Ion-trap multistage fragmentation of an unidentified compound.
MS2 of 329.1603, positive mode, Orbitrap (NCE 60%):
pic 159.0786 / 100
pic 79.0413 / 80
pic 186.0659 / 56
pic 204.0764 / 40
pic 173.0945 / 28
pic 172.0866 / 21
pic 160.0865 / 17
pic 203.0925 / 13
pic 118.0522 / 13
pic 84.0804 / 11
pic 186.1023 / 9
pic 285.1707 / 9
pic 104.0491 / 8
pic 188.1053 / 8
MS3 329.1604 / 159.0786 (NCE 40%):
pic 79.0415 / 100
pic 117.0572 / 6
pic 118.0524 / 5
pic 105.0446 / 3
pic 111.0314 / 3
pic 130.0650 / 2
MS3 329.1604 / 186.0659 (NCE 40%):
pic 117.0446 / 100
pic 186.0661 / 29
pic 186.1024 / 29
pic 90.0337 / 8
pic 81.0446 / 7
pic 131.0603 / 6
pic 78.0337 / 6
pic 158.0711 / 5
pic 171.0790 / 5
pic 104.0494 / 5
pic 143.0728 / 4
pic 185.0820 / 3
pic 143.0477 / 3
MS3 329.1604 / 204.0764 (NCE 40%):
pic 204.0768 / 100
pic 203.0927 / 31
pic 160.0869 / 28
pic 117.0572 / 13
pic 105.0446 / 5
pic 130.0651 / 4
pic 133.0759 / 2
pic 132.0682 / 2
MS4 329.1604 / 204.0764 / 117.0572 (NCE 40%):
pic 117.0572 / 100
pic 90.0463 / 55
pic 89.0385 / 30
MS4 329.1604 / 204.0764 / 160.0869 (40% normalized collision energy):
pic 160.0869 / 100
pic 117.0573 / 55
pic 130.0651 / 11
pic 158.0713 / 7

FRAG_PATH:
C17H21N4O3+, minus C8H12NO3 gives C9H9N3+
C17H21N4O3+, minus C7H13NO2 gives C10H8N3O+
C17H21N4O3+, minus C7H11NO gives C10H10N3O2+, minus C2H3N2O2 gives C8H7N+
C17H21N4O3+, minus C7H11NO gives C10H10N3O2+, minus CO2 gives C9H10N3+
Q: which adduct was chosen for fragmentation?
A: [M+H]+
Q: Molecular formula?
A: C17H20N4O3
Q: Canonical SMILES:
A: Cn1nc(-c2ccncc2)cc1C(=O)N1CCCCC1CC(=O)O
